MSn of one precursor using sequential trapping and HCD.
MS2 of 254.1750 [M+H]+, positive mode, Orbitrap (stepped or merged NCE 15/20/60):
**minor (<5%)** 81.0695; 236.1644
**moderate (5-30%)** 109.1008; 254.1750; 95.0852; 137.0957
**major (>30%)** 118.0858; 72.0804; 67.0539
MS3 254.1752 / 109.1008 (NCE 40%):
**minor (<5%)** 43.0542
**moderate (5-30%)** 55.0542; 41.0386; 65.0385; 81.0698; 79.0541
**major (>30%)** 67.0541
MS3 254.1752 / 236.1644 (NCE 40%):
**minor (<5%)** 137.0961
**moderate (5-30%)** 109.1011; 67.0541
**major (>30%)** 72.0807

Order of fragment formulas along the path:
C14H24NO3+, minus C6H11NO3 gives C8H13+
C14H24NO3+, minus H2O gives C14H22NO2+
FORMULA	C14H23NO3
SMILES	OC(=O)C(CC)N(C)C(=O)CC1CC2CCC1C2
